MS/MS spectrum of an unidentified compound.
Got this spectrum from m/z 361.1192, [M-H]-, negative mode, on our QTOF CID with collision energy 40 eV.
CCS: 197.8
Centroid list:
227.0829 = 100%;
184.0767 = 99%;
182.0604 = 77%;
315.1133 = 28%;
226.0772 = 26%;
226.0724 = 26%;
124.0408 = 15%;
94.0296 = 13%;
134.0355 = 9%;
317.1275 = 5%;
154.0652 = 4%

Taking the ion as [M-H]-, the neutral mass is 361.1192 + 1.0073 = 362.1265 Da.
My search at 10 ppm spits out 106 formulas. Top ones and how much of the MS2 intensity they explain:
C21H18N2O4 -0.5 ppm, 100%
C16H19ClN6O2 +1.9 ppm, 100%
C15H19N6O3P +2.4 ppm, 100%
C14H18N8O2S -2.4 ppm, 100%
Equal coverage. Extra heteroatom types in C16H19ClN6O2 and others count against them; C21H18N2O4 stands (-0.5 ppm, RDBE 14).
Proposed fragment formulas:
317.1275 C20H17N2O2-, loss of carbon dioxide (CO2)
315.1133 C20H15N2O2-, loss of formic acid (or H2O + CO) (CH2O2)
227.0829 C13H11N2O2-, loss of C8H6O2
226.0724 C13H10N2O2-, loss of C8H7O2
184.0767 C12H10NO-, loss of C9H7NO3
182.0604 C12H8NO-, loss of C9H9NO3
134.0355 C8H6O2-, loss of C13H11N2O2
124.0408 C6H6NO2-, loss of C15H11NO2
94.0296 C5H4NO-, loss of C16H13NO3
Structure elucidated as c1ccn(Cc2ccccc2)c(=O)c1C(=O)NCc1cccc(C(=O)O)c1; its formula is C21H18N2O4.
